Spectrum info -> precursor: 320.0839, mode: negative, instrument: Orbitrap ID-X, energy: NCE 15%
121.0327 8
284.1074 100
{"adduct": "[M+Cl]-", "neutral_mass": "285.1147", "formula": "C12H19N3O3S", "fragments": "284.1074 C12H18N3O3S-, 121.0327 C4H9O2S-", "smiles": "CC(C)S(=O)(=O)CC(=O)Nc1c2c(nn1C)CCC2"}
